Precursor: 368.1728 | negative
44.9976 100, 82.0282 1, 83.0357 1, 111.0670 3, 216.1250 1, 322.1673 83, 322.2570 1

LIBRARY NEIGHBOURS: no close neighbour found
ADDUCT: [M+HCOO]-
FORMULA: C18H21N5O
FRAGMENTS: 322.1673 C18H20N5O-
SMILES: CCOc1ccc(CNc2ccc(CNc3ncn[nH]3)cc2)cc1
INSTRUMENT: Orbitrap ID-X
COLLISION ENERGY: 20% (normalized)
